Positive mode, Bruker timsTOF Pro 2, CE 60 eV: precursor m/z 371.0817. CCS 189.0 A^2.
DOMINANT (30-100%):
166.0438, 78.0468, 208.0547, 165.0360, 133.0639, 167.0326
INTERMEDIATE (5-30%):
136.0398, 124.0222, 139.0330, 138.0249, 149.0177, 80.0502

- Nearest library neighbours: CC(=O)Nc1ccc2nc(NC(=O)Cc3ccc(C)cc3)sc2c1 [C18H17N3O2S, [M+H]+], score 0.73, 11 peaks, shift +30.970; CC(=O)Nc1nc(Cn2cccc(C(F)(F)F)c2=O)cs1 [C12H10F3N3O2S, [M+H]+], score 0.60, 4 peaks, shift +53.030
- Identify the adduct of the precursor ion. [M+H]+
- Which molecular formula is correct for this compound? C17H14N4O4S
- Substructures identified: amide; nitro; benzene ring; thiazole
- Structure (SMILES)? CC(=O)Nc1ccc2nc(NC(=O)Cc3ccccc3[N+](=O)[O-])sc2c1
